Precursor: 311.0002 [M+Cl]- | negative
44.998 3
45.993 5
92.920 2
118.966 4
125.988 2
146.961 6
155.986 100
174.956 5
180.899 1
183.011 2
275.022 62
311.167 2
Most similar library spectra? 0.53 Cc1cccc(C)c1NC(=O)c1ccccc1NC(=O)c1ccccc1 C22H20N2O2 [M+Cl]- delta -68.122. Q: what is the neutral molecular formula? C13H9ClN2O3. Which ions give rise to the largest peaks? 45.993 NO2-. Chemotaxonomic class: Benzene and substituted derivatives / Nitrobenzenes. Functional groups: amide, nitro, benzene ring, aryl chloride. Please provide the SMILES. O=C(Nc1ccccc1)c1cc([N+](=O)[O-])ccc1Cl. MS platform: Orbitrap ID-X, MSn scans merged into one pseudo-MS2. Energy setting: merged NCE 15/20/40/60.
